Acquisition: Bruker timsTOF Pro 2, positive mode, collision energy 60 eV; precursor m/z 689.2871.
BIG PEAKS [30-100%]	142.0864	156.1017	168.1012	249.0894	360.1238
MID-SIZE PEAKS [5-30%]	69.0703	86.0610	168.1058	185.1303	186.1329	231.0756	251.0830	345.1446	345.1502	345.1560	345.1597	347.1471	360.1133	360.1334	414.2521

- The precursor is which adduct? [2M+H]+
- Composition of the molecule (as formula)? C15H24N2O5S
- List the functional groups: carboxylic acid, amide, sulfonamide, pyrrolidine
- What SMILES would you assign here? CC1CN(S(=O)(=O)C2CN(C(=O)C3CCCC3)C2)CC1C(=O)O
